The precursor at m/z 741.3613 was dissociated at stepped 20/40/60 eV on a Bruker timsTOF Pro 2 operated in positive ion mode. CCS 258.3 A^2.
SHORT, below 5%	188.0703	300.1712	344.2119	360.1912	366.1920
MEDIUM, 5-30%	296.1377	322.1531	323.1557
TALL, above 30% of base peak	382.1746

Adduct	[2M+Na]+
Neutral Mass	359.1845
Formula	C19H25N3O4
Fragments	382.1746 C19H25N3NaO4+; 322.1531 C17H21N3NaO2+; 296.1377 C15H19N3NaO2+
Smiles	CC(CC(=O)O)N1CCN(C(=O)CN2C(=O)CCc3ccccc32)CC1
Name	3-{4-[2-(2-oxo-1,2,3,4-tetrahydroquinolin-1-yl)acetyl]piperazin-1-yl}butanoic acid
